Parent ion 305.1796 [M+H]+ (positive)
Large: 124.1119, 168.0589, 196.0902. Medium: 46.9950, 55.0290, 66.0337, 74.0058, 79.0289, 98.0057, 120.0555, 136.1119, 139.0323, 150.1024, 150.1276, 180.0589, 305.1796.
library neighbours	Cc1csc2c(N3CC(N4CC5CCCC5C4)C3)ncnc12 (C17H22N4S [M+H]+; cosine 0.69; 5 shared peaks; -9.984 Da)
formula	C16H24N4S
precursor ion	C16H25N4S+
smiles	CSc1nc(C)cc(N2CC(N3CC4CCCC4C3)C2)n1
instrument	Orbitrap ID-X, MSn scans merged into one pseudo-MS2
collision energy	NCE 20/40/45/60 merged
